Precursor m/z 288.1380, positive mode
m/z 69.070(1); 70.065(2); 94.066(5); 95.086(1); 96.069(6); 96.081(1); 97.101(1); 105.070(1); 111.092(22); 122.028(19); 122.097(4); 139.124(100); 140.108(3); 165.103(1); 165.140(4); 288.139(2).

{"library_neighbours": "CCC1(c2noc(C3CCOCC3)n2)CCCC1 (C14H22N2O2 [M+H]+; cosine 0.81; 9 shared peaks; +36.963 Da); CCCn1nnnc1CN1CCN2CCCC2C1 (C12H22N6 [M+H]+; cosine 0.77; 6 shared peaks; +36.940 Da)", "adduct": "[M+H]+", "neutral_mass": "287.1304", "formula": "C12H21N3O3S", "smiles": "CC(NS(C)(=O)=O)c1nc(C(C)(C)C2CCC2)no1", "instrument": "Bruker timsTOF Pro 2", "collision_energy": "40 eV", "ccs": "162.6"}
